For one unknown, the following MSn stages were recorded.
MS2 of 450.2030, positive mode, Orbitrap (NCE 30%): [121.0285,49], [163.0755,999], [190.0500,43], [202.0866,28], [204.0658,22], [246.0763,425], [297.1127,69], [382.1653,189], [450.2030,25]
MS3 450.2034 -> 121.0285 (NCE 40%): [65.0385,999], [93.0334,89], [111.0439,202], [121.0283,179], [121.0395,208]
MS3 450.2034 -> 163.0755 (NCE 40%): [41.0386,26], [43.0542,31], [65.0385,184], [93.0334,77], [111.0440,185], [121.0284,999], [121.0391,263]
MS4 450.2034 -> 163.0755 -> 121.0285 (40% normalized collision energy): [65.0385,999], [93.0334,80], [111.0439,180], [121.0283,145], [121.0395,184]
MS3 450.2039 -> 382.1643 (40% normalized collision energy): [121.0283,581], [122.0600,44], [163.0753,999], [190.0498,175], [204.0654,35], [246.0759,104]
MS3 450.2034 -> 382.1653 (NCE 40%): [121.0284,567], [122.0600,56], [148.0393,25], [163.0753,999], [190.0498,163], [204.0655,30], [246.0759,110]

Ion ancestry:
C25H28N3O5+ -(C18H23N3O3)-> C7H5O2+
C25H28N3O5+ -(C15H17N3O3)-> C10H11O2+ -(C3H6)-> C7H5O2+
C25H28N3O5+ -(C3H4N2)-> C22H24NO5+
C25H28N3O5+ -(C3H4N2)-> C22H24NO5+
What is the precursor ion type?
[M+H]+
Which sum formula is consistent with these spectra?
C25H27N3O5
Proposed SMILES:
CCCOc1ccc(C(O)=C2C(=O)C(=O)N(CCCn3ccnc3)C2c2ccc(C)o2)cc1
